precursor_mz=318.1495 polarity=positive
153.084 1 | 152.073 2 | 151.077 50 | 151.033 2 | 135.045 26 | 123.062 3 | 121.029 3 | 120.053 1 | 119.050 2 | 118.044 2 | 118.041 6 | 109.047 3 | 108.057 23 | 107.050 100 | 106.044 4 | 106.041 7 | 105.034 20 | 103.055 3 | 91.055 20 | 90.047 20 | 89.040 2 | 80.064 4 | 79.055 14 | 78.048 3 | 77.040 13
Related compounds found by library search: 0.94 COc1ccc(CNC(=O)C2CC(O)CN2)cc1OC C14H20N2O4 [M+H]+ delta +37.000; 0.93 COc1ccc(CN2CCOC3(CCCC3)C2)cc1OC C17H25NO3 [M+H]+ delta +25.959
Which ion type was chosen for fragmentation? [M+H]+
Candidate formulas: C13H21ClFN5O (+1.1 ppm), C18H20FNO3 (-1.6 ppm), C11H17F2N7O2 (+3.3 ppm), C10H25ClFN5OS (-9.5 ppm); 41 CHNOPSFCl formulas within 10 ppm
What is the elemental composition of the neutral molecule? C18H20FNO3
Annotated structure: COc1ccc(CNC(=O)CCc2ccccc2F)cc1OC
Which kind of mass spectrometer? Bruker timsTOF Pro 2
Collision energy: 60 eV
Collision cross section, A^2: 173.7
